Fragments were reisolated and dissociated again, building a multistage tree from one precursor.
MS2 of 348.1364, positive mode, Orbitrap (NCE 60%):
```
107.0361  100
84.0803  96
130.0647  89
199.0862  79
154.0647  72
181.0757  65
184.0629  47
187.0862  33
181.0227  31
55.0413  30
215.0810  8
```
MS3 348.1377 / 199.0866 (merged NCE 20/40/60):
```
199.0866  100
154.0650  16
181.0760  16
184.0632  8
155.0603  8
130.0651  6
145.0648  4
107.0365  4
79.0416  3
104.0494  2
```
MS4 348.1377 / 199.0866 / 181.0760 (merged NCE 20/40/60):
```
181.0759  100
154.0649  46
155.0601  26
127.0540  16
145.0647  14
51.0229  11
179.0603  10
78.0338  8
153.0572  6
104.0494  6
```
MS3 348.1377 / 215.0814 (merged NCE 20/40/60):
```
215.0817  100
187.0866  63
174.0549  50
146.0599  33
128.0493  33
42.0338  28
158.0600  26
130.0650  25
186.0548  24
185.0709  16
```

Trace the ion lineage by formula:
C17H22N3O3S+, minus C5H11NO2S gives C12H11N2O+, minus H2O gives C12H9N2+
{"adduct": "[M+H]+", "formula": "C17H21N3O3S", "smiles": "c1ccccc1NC(=O)c1cc(S(=O)(=O)N2CCCCC2)cn1C", "name": "1-METHYL-N-PHENYL-4-(PIPERIDINE-1-SULFONYL)-1H-PYRROLE-2-CARBOXAMIDE"}
